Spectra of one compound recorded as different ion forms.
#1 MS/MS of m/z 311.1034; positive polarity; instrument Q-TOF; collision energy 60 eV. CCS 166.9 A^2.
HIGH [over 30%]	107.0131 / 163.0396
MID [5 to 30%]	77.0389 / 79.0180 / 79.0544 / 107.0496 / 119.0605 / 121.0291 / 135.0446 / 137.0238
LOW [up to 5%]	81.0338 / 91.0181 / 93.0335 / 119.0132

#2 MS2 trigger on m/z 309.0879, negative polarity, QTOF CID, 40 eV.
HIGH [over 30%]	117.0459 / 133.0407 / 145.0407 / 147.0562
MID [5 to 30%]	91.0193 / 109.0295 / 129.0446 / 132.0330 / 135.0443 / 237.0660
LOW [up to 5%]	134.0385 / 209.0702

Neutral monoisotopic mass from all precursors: 310.0961 from 311.1034 as [M+H]+; 310.0952 from 309.0879 as [M-H]-.
{"formula": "C17H14N2O4", "fragments": "from the [M-H]- precursor, 147.0562 C8H7N2O-; 145.0407 C8H5N2O-; 135.0443 C8H7O2-; 133.0407 C7H5N2O-; 117.0459 C7H5N2-", "smiles": "O=C1CN(C(=O)c2cccc3c2OCCO3)c2ccccc2N1"}
